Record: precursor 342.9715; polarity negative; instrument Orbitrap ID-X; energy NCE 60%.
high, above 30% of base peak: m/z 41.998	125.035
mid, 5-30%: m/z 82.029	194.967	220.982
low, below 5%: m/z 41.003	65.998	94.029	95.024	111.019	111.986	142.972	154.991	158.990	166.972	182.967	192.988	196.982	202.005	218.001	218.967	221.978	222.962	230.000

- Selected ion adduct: [M-H]-
- Computed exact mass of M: 343.9789
- Predicted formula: C13H10Cl2N2O3S
- Which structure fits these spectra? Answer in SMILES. O=C(CSCc1cc(=O)[nH]c(=O)[nH]1)c1ccc(Cl)cc1Cl
- Common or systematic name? 6-({[2-(2,4-dichlorophenyl)-2-oxoethyl]sulfanyl}methyl)-2,4(1H,3H)-pyrimidinedione
